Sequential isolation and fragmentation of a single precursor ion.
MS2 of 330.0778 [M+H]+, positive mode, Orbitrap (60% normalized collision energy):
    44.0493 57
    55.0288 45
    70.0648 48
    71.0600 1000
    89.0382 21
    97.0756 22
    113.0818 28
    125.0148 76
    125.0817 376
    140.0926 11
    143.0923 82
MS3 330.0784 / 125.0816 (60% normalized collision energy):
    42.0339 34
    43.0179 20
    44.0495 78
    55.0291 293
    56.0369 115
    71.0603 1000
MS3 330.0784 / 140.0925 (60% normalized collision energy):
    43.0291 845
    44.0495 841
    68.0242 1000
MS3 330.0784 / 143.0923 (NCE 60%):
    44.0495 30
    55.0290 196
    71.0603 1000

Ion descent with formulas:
C12H17ClN5O2S+, minus C7H8ClNO2S gives C5H9N4+
C12H17ClN5O2S+, minus C7H7ClO2S gives C5H10N5+
Question: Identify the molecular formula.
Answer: C12H16ClN5O2S
Question: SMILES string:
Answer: Cc1cc(S(=O)(=O)NCc2nc(N(C)C)n[nH]2)ccc1Cl
